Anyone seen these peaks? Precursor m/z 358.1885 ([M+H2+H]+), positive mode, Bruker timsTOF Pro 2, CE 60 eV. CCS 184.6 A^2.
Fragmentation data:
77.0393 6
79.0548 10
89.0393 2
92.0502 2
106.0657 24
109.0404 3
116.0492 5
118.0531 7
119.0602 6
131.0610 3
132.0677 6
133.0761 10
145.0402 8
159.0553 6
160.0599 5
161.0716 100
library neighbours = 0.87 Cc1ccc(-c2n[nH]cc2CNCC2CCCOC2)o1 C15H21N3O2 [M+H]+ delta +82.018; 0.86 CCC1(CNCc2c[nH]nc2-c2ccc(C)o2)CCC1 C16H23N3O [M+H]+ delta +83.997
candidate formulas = C13H24F3N5OS (+0.6 ppm), C18H21N5O3 (+3.2 ppm), C18H21F4N3 (-4.5 ppm), C12H26ClN5O5 (+9.4 ppm); 46 CHNOPSFCl formulas within 10 ppm
formula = C18H21N5O3
fragments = 161.0716 C9H9N2O+; 159.0553 C9H7N2O+; 145.0402 C8H5N2O+; 133.0761 C8H9N2+; 132.0677 C5H10NO3+; 119.0602 C7H7N2+; 118.0531 C7H6N2+; 116.0492 C8H6N+
rdbe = 11
smiles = c1(C)ccn2ncc(C(=O)NC3COCC3Oc3cnn(CC)c3)c2c1
